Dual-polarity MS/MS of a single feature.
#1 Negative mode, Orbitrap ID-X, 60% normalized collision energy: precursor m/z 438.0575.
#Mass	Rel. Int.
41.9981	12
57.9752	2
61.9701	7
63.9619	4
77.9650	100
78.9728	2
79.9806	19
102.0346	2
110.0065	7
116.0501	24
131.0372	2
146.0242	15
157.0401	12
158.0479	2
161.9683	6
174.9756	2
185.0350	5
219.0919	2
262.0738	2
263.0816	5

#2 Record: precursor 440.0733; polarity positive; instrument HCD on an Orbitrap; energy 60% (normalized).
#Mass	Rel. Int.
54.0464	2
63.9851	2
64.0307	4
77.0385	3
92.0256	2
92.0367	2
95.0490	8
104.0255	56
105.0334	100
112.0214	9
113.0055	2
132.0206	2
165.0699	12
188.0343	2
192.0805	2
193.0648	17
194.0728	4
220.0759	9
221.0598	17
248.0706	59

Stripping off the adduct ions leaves 439.0648 from 438.0575 as [M-H]-, 439.0660 from 440.0733 as [M+H]+.
Q: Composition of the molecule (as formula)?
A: C21H17N3O4S2
Q: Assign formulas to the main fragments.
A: from the [M-H]- precursor, 157.0401 C9H5N2O-, 116.0501 C8H6N-, 79.9806 H2NO2S-, 77.9650 NO2S-, 41.9981 CNO-
Q: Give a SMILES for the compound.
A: NS(=O)(=O)c1ccc(CNC(=O)c2ccccc2-c2ncc(-c3ccccc3)o2)s1
